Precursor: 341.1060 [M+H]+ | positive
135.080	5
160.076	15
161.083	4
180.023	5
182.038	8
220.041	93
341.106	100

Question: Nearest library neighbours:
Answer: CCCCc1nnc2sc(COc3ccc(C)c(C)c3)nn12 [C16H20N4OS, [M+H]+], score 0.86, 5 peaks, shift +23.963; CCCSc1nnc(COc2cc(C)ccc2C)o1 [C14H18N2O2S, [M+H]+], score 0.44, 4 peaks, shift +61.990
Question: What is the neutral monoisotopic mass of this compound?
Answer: 340.0994
Question: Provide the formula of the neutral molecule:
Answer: C17H16N4O2S
Question: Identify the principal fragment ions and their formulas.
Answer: 220.041 C9H8N4OS+; 135.080 C9H11O+
Question: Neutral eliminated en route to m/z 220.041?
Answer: C8H9O
Question: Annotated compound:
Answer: 6-[(3,4-dimethylphenoxy)methyl]-3-(2-methylfuran-3-yl)-[1,2,4]triazolo[3,4-b][1,3,4]thiadiazole
Question: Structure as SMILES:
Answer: Cc1ccc(OCc2nn3c(-c4ccoc4C)nnc3s2)cc1C
Question: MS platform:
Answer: Orbitrap ID-X
Question: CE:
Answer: 20% (normalized)
